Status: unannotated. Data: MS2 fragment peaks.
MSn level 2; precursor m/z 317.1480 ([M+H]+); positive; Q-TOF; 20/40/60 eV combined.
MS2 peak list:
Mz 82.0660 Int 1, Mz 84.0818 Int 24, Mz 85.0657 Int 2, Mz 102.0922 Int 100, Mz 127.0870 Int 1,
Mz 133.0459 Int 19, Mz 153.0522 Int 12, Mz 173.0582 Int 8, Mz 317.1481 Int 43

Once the [M+H]+ adduct is accounted for, M = 317.1480 - 1.0073 = 316.1407 Da.
Q: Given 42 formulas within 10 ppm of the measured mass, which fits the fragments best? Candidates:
C10H17FN8O3 -0.1 ppm, 100%
C12H20F4N2O3 -0.9 ppm, 100%
C11H21N6O3P -1.7 ppm, 100%
C15H19F3N2O2 +2.7 ppm, 100%
C13H16N8O2 +3.5 ppm, 100%
Product-ion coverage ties C15H19F3N2O2 with C13H16N8O2; formula assigned as C15H19F3N2O2 (+2.7 ppm, RDBE 6).
Fragment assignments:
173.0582 C9H8F3+, loss of C6H12N2O2
102.0922 C5H12NO+, loss of C10H8F3NO
84.0818 C5H10N+, loss of C10H10F3NO2
Substructures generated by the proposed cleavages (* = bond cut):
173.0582 *C(C)c1ccc(C(F)(F)F)cc1
102.0922 *N1CCCC1CO
84.0818 *CC1CCCN1*
These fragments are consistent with (2S)-2-(hydroxymethyl)-N-[(1R)-1-[4-(trifluoromethyl)phenyl]ethyl]pyrrolidine-1-carboxamide, C15H19F3N2O2 (CC(NC(=O)N1CCCC1CO)c1ccc(C(F)(F)F)cc1).
